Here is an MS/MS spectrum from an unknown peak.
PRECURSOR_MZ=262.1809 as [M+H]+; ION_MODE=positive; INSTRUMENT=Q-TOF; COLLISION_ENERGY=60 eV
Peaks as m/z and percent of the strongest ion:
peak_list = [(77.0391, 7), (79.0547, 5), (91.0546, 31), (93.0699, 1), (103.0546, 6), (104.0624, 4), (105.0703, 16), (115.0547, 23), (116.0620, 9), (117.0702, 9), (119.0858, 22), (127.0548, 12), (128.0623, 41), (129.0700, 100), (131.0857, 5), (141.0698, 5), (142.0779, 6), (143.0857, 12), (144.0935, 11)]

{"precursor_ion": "C16H24NO2+", "formula": "C16H23NO2", "groups": "carboxylic acid, tertiary amine, benzene ring, pyrrolidine", "smiles": "Cc1ccc(C2CCCN2CCCC(=O)O)cc1C"}
